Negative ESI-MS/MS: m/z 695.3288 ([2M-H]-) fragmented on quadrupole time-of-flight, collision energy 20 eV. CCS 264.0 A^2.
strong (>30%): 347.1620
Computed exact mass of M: 348.1685
Identify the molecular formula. C18H24N2O5
